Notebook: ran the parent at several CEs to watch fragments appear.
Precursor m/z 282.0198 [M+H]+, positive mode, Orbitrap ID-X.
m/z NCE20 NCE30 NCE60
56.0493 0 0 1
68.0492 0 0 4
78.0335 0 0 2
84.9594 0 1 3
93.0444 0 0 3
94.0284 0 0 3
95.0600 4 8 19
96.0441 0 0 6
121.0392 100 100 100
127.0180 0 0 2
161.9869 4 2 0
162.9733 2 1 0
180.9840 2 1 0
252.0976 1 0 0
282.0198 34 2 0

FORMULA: C12H9Cl2N3O
SMILES: N(C(=O)Nc1cccnc1)c1cc(Cl)ccc1Cl
